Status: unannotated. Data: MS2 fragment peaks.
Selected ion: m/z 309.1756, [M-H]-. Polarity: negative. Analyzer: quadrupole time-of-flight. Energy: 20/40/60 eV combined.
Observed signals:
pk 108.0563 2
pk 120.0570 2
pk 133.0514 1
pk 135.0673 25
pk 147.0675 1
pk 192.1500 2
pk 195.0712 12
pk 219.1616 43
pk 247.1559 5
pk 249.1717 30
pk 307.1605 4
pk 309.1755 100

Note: [M-H]- assumed; M = 309.1756 + 1.0073 = 310.1829 Da.
Elemental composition C15H26N4OS (+0.5 ppm, RDBE 5), picked from 19 formulas within 10 ppm.
Assigned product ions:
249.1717 C13H21N4O-, loss of C2H4S
247.1559 C13H19N4O-, loss of C2H6S
219.1616 C12H19N4-, loss of C3H6OS
195.0712 C8H11N4S-, loss of C7H14O
135.0673 C6H7N4-, loss of C9H18OS
Fragments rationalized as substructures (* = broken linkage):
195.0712 *Nc1cc(N2CCSCC2)ncn1
In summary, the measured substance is CC(C)(C)CC(CO)Nc1cc(N2CCSCC2)ncn1, of composition C15H26N4OS.
